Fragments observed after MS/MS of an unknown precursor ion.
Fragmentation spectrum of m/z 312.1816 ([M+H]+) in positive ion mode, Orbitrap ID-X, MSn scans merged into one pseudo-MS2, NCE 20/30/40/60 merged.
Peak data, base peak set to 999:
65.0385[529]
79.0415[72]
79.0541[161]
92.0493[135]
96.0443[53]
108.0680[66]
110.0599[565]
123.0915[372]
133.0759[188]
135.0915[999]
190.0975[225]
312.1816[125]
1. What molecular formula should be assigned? C17H21N5O
2. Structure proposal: CN(C)c1ncccc1CNC(=O)c1ncnc2c1CCCC2
